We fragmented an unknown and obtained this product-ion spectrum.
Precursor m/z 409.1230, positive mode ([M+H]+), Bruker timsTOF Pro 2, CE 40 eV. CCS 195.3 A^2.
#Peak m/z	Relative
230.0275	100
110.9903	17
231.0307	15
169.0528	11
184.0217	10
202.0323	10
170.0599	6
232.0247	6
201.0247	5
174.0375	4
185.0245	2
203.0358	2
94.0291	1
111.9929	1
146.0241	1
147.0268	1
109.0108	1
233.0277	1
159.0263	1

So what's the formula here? C22H20N2O4S. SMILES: C(=O)(NC(Cc1ccccc1)C(=O)OC)c1cccc(NC(=O)c2cccs2)c1.
